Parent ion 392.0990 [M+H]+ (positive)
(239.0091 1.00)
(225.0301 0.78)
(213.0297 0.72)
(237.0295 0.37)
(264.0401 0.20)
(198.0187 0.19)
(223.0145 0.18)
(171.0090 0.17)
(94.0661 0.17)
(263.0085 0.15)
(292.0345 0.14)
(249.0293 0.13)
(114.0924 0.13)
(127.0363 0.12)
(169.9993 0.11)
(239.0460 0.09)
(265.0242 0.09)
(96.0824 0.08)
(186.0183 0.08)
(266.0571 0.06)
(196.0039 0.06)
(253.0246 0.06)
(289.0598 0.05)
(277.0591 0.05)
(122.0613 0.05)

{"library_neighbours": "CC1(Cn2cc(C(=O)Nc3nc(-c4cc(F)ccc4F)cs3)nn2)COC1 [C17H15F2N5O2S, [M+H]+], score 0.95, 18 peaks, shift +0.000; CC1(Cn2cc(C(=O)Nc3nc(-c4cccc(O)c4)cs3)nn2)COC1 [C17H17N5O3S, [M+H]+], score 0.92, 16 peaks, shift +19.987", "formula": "C17H15F2N5O2S", "smiles": "CC1(Cn2cc(C(=O)Nc3nc(-c4ccc(F)c(F)c4)cs3)nn2)COC1", "instrument": "Bruker timsTOF Pro 2", "collision_energy": "40 eV", "ccs": "196.3"}
